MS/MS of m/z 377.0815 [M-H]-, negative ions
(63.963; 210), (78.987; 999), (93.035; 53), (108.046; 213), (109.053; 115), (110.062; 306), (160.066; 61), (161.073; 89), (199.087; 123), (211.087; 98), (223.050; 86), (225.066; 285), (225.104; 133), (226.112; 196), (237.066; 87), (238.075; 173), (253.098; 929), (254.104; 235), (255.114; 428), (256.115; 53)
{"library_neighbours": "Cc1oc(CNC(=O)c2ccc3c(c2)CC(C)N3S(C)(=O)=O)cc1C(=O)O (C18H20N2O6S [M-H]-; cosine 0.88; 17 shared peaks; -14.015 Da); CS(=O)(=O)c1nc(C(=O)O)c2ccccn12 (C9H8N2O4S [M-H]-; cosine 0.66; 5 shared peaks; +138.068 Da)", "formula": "C17H18N2O6S", "fragments": "255.114 C15H15N2O2-, 253.098 C15H13N2O2-, 225.066 C13H9N2O2-, 110.062 C6H8NO-, 78.987 CH3O2S-", "smiles": "c12cc(C(=O)NCc3cc(C(=O)O)c(C)o3)ccc1N(S(C)(=O)=O)CC2", "instrument": "Bruker timsTOF Pro 2", "collision_energy": "40 eV", "ccs": "177.0"}
